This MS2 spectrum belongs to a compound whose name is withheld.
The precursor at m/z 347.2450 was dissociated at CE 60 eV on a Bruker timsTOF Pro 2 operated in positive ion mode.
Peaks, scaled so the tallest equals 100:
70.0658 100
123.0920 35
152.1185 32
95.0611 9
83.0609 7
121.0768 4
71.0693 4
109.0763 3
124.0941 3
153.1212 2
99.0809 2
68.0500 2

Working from [M+H]+: M = 347.2450 - 1.0073 = 346.2377 Da.
Formula: C19H30N4O2, +2.4 ppm, RDBE 7 (one of 16 candidates at 10 ppm).
Reading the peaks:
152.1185 C8H14N3+, loss of C11H17NO2
123.0920 C7H11N2+, loss of C12H20N2O2
95.0611 C5H7N2+, loss of C14H24N2O2
83.0609 C4H7N2+, loss of C15H24N2O2
70.0658 C4H8N+, loss of C15H23N3O2; pyrrolinium (proline/pyrrolidine immonium)
The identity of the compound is Cn1ccnc1C1CCN(C(=O)C2CCCN2C(=O)CC(C)(C)C)C1, formula C19H30N4O2.
